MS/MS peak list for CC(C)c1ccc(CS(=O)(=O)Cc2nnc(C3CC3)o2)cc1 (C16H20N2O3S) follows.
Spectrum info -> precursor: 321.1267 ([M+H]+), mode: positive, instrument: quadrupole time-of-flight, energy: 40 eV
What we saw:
91.055 | 0.12 (C7H7+); 105.070 | 0.59 (C8H9+); 118.078 | 0.09 (C9H10+); 124.064 | 0.08 (C6H8N2O+)
131.086 | 0.06 (C10H11+); 133.102 | 1.00 (C10H13+)
CCS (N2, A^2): 171.1
